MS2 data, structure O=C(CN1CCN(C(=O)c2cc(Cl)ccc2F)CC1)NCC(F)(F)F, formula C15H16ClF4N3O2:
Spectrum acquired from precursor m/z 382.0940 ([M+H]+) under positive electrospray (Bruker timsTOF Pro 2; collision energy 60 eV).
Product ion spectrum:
108.984   43 = C6H2Cl+; 128.990   355 = C6H3ClF+; 156.985   999 = C7H3ClFO+; 200.027   23 = C9H8ClFNO+; 226.043   35 = C11H10ClFNO+
